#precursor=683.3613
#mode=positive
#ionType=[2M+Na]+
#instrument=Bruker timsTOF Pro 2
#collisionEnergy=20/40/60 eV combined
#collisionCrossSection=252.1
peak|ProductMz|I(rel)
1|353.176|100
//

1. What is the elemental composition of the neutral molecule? C18H23FN4O
2. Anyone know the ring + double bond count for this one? 9
